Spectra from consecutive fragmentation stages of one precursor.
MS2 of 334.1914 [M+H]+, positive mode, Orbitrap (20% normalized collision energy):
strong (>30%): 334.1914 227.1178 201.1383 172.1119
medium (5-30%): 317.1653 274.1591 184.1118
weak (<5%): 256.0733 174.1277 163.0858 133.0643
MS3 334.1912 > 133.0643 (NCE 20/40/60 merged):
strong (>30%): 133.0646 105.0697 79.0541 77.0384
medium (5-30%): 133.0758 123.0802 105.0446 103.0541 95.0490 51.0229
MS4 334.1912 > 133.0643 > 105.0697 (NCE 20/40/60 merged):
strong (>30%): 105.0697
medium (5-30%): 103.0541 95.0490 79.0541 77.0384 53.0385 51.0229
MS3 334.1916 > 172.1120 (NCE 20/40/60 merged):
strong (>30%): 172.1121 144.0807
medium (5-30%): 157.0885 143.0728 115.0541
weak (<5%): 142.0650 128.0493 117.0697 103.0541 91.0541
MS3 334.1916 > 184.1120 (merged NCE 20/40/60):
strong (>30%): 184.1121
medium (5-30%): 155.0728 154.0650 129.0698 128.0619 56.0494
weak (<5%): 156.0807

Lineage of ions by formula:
C21H24N3O+ -(C9H10N2O)-> C12H14N+
C21H24N3O+ -(C8H10N2O)-> C13H14N+
- Candidate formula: C21H23N3O
- Proposed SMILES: CCn1cc2c3c(cccc31)CN(C(=O)NCc1ccccc1)CC2
